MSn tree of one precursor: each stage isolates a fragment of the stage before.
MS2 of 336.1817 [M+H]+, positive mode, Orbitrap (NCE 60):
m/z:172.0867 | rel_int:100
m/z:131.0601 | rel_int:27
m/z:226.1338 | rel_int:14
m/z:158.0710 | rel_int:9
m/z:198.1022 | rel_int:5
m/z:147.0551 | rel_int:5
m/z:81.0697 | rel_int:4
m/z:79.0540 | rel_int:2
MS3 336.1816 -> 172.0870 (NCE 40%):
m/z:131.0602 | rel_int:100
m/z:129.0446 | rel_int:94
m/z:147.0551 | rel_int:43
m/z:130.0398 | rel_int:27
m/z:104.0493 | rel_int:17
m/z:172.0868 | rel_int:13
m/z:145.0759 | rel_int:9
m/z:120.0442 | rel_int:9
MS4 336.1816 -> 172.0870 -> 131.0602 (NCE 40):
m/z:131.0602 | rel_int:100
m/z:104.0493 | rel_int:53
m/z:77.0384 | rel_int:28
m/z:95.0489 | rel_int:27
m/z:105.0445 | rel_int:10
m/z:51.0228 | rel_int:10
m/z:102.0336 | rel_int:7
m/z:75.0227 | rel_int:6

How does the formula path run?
C19H22N5O+ -(C9H12N2O)-> C10H10N3+ -(C2H3N)-> C8H7N2+
- Which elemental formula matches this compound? C19H21N5O
- Output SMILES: Cc1cnc(OCC2CCCN(c3cnc4ccccc4n3)C2)nc1
